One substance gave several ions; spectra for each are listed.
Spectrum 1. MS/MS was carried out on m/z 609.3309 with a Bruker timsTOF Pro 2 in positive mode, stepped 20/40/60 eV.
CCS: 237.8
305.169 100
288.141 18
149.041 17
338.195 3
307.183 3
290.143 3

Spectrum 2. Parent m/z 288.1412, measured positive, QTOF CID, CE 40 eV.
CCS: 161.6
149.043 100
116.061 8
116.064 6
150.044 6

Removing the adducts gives 304.1618 from 609.3309 as [2M+H]+, 304.1605 from 288.1412 as [M+H-NH3]+.
{"formula": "C17H24N2OS", "fragments": "from the [2M+H]+ precursor, 305.169 C17H25N2OS+, 288.141 C17H22NOS+, 149.041 C9H9S+", "smiles": "NCCC1CCCCN1C(=O)C1CCSc2ccccc21", "name": "2-[1-(3,4-dihydro-2H-1-benzothiopyran-4-carbonyl)piperidin-2-yl]ethan-1-amine"}
